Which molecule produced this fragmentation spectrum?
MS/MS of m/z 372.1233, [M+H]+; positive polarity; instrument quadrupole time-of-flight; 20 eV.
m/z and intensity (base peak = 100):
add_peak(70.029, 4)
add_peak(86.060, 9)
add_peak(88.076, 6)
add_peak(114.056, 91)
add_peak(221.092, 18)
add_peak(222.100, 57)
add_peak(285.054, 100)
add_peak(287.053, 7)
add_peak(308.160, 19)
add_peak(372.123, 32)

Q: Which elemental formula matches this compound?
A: C15H21N3O6S
Q: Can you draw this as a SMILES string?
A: c1ccc(OC(=O)N2CCOCC2)cc1NS(=O)(=O)N1CCOCC1
